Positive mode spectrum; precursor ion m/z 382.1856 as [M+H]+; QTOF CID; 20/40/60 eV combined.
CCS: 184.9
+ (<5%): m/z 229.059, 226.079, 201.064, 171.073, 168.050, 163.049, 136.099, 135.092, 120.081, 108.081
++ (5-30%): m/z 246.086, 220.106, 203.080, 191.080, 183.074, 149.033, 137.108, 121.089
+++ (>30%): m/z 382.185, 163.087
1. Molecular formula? C18H22F3N5O
2. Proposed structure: Cc1cc(CNC(=O)N2CCCC(c3ncc(C(F)(F)F)[nH]3)C2)cc(C)n1
